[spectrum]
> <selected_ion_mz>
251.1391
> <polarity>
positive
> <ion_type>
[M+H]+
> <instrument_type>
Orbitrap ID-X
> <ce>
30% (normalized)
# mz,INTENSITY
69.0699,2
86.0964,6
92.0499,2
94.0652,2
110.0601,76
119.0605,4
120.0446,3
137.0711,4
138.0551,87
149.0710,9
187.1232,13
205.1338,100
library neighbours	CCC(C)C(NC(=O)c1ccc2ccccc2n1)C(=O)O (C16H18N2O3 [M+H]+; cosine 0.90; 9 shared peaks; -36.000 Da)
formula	C13H18N2O3
diagnostic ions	86.0964 = leucine/isoleucine immonium
groups	carboxylic acid, amide, pyridine
smiles	Cc1cccnc1C(=O)NC(CC(C)C)C(=O)O
